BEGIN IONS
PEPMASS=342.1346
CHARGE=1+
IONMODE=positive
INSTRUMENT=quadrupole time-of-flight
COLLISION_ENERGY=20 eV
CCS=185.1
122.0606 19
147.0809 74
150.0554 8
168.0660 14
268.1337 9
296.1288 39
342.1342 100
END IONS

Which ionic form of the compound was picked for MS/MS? [M+H]+
Determine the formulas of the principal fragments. 296.1288 C18H18NO3+; 147.0809 C10H11O+; 122.0606 C7H8NO+
What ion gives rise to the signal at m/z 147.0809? C10H11O+
What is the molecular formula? C19H19NO5
Substructures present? carboxylic acid, amide, benzene ring
Structural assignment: O=C(O)COc1cccc(NC(=O)Cc2ccc3c(c2)CCCO3)c1
